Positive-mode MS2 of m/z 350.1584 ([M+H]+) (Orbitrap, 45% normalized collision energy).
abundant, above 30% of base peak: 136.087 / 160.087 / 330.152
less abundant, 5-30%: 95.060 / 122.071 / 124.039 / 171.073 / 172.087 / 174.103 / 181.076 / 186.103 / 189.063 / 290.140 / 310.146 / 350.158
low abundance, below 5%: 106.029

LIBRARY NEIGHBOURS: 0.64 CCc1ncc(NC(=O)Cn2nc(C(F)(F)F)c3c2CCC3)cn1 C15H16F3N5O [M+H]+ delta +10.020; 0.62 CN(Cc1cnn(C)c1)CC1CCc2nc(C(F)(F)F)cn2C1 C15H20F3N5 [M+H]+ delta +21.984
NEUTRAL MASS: 349.1514
FORMULA: C17H18F3N5
FRAGMENTS: 330.152 C17H18F2N5+; 290.140 C17H16N5+; 189.063 C8H8F3N2+; 171.073 C8H9F2N2+; 160.087 C9H10N3+; 136.087 C7H10N3+; 122.071 C6H8N3+; 95.060 C5H7N2+
RDBE: 10
SMILES: Cc1ccnc(N2CC3CN(c4ccc(C(F)(F)F)nc4)CC3C2)n1
